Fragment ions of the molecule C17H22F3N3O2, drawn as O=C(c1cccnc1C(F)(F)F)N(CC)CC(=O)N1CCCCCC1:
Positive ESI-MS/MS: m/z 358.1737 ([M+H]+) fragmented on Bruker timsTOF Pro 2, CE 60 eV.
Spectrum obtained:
strong (>30%): 146.0218 174.0167
medium (5-30%): 96.0247 100.1124
Collision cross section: 177.0
